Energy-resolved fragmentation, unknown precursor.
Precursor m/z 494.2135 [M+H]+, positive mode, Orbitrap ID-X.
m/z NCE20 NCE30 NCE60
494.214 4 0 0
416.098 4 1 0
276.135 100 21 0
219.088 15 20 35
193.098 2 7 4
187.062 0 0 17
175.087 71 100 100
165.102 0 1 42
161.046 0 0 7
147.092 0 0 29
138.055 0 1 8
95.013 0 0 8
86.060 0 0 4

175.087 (C10H11N2O+) becomes the base peak at high energy, while 276.135 (C14H18N3O3+) holds that role at low energy.
Which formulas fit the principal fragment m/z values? 276.135 C14H18N3O3+, 219.088 C10H11N4O2+, 187.062 C9H7N4O+, 175.087 C10H11N2O+, 165.102 C9H13N2O+, 147.092 C9H11N2+
Which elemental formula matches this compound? C24H27N7O5
Name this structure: FGFR4-IN-1
Give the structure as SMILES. COCCNc1cc(NC(=O)N2CCCc3cc(CN4CCOCC4=O)c(C=O)nc32)ncc1C#N
